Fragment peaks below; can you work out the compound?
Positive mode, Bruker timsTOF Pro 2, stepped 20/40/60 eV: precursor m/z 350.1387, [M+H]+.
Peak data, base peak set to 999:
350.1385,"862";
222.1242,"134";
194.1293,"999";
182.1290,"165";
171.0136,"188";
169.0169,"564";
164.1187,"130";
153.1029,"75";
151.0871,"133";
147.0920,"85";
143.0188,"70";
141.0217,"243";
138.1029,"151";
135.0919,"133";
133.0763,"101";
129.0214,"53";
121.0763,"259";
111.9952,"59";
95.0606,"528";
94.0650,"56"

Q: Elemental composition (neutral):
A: C16H20ClN5O2
Q: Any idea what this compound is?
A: N-(5-chloropyridin-2-yl)-2-[(3S,4R)-3-(hydroxymethyl)-4-(1-methyl-1H-pyrazol-4-yl)pyrrolidin-1-yl]acetamide
Q: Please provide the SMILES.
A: Cn1cc(C2CN(CC(=O)Nc3ccc(Cl)cn3)CC2CO)cn1
